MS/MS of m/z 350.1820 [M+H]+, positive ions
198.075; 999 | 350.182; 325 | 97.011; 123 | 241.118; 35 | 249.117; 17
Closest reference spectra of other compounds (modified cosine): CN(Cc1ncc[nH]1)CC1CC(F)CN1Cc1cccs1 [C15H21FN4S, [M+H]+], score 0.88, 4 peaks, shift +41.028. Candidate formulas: C13H27ClF3N3O2 (+1.0 ppm), C17H24FN5S (+3.1 ppm), C10H25F2N5O6 (-7.4 ppm), C14H20FN9O (-7.9 ppm); 32 CHNOPSFCl formulas within 10 ppm. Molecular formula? C17H24FN5S. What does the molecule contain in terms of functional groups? tertiary amine; pyrrolidine; thiophene. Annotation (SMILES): c1ccc(CN2CC(F)CC2CN(C)Cc2nc(C3CC3)n[nH]2)s1. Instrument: Bruker timsTOF Pro 2. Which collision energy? 20 eV. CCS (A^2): 176.1.
